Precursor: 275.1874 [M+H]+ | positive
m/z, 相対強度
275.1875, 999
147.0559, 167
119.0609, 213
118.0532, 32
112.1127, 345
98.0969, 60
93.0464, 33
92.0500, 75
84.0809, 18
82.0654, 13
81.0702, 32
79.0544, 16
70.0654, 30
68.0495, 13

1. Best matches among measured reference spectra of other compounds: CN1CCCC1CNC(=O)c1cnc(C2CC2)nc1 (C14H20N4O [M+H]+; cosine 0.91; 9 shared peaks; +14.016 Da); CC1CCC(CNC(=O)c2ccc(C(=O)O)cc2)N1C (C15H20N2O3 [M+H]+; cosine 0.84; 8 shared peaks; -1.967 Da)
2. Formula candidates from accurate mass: C15H22N4O (+2.8 ppm), C13H27N2O2P (-3.3 ppm), C14H27ClN2O (-3.9 ppm), C10H22F4N4 (+7.5 ppm); 9 CHNOPSFCl formulas within 10 ppm
3. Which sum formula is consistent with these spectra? C15H22N4O
4. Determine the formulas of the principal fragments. 147.0559 C8H7N2O+, 119.0609 C7H7N2+, 112.1127 C7H14N+, 98.0969 C6H12N+, 92.0500 C6H6N+
5. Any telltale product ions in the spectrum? 70.0654 = pyrrolinium (proline/pyrrolidine immonium)
6. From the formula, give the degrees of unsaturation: 7
7. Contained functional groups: amide; tertiary amine; pyrrolidine; pyrimidine
8. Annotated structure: CC1CCC(CNC(=O)c2cnc(C3CC3)nc2)N1C
9. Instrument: Bruker timsTOF Pro 2
10. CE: 20/40/60 eV combined
11. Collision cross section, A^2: 171.2
